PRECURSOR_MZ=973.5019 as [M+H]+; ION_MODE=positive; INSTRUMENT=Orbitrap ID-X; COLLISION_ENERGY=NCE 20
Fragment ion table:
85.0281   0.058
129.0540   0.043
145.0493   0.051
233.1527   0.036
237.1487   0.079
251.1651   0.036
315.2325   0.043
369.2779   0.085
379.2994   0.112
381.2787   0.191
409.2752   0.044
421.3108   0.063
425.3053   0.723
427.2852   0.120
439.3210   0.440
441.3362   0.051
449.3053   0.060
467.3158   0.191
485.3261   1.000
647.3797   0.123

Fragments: 485.3261 C30H45O5+, 467.3158 C30H43O4+, 439.3210 C29H43O3+
Formula: C48H76O20
Groups: carboxylic acid; ester; alcohol; glycoside; steroid-type tetracycle
Smiles: C=C(C)C1CCC2(C(=O)OC3OC(COC4OC(CO)C(OC5OC(C)C(O)C(O)C5O)C(O)C4O)C(O)C(O)C3O)CCC3(C)C(CC(O)C4C5(C)C(CC(=O)O)OC(C)(C)C5CCC43C)C12
Name: Isochiisanoside
